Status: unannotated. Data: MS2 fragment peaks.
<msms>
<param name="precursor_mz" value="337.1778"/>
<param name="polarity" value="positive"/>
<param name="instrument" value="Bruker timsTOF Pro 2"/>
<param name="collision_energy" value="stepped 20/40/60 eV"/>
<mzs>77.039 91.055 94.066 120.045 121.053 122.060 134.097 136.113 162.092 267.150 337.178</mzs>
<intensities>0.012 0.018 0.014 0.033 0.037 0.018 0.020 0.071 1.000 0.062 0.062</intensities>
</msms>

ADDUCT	[M+H]+
PRECURSOR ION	C18H21N6O+
FRAGMENTS	267.150 C17H19N2O+; 162.092 C10H12NO+; 136.113 C9H14N+; 120.045 C7H6NO+
FORMULA	C18H20N6O
RDBE	12
SMILES	Cc1cc(C(=O)Nc2ccc(Cc3nnn[nH]3)cc2)c(C)n1C1CC1
